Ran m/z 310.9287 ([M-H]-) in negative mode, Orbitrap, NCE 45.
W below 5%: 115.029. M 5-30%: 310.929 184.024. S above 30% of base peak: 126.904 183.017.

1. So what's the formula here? C8H4F3IN2
2. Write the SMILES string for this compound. FC(F)(F)c1ccc2c(I)[nH]nc2c1
3. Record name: 3-Iodo-6-(trifluoromethyl)-1H-indazole
